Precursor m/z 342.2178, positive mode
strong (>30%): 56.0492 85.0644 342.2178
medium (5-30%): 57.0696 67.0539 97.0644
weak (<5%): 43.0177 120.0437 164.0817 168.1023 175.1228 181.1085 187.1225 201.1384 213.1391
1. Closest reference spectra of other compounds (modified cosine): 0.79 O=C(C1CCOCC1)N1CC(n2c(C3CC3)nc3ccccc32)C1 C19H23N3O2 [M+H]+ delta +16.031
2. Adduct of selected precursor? [M+H]+
3. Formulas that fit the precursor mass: C20H27N3O2 (+0.6 ppm), C13H27N9S (-1.4 ppm), C17H31ClF3N (+2.4 ppm), C10H28FN9OS (-4.8 ppm); 15 CHNOPSFCl formulas within 5 ppm
4. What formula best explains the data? C20H27N3O2
5. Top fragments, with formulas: 97.0644 C6H9O+; 85.0644 C5H9O+; 67.0539 C5H7+; 57.0696 C4H9+; 56.0492 C3H6N+; 43.0177 C2H3O+
6. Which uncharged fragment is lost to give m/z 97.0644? C14H19N3O
7. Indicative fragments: 57.0696 = butyl cation
8. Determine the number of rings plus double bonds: 9
9. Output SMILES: CC(C)(C)c1nc2ccccc2n1C1CN(C(=O)C2CCCCO2)C1
10. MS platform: Orbitrap ID-X
11. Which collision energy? NCE 20/45/60 merged
